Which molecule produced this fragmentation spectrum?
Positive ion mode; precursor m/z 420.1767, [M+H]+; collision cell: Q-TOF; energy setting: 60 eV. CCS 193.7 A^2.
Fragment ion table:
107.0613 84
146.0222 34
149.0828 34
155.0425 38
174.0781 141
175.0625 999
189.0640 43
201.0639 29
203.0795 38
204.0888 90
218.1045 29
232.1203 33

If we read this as [M+H]+, the neutral should be 420.1767 - 1.0073 = 419.1694 Da.
Taking C19H20F3N7O from the 137 candidates at 10 ppm (+3.1 ppm error, RDBE 12).
Main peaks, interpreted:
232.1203 C11H14N5O+, loss of C8H7F3N2
204.0888 C9H10N5O+, loss of C10H11F3N2
203.0795 C9H10F3N2+, loss of C10H11N5O
189.0640 C8H8F3N2+, loss of C11H13N5O
175.0625 C8H7N4O+, loss of C11H14F3N3
Confirmed: Cc1cc(C)n2nc(C(=O)N3CCCN(c4ccc(C(F)(F)F)cn4)CC3)nc2n1 (C19H20F3N7O).
Some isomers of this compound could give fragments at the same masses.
